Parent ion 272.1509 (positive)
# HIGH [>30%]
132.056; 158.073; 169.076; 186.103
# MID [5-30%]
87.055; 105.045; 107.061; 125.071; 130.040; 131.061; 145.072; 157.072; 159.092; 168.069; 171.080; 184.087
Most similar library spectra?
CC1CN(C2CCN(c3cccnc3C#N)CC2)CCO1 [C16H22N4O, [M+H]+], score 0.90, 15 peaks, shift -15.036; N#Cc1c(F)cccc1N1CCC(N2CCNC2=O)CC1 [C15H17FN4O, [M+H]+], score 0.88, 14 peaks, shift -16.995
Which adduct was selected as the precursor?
[M+H]+
Elemental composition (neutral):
C14H17N5O
Detected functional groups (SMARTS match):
nitrile; urea; pyridine; piperidine
Proposed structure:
C1(N2CCNC2=O)CCN(c2cccnc2C#N)CC1
Which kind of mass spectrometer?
Bruker timsTOF Pro 2
Collision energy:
40 eV
Collision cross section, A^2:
157.7
